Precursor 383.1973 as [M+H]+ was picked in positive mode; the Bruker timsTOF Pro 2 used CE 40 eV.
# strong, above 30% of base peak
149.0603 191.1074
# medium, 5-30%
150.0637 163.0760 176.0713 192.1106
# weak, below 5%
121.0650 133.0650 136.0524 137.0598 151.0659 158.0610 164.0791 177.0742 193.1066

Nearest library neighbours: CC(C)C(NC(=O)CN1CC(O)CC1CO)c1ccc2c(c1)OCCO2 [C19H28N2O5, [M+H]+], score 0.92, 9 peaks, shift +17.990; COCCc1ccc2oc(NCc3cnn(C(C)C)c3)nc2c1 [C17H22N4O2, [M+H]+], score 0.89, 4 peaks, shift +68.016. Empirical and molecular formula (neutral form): C22H26N2O4. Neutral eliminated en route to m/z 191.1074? C10H12N2O2. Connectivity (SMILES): CC(C)C(NC(=O)N1CCc2ccc(O)cc2C1)c1ccc2c(c1)OCCO2.
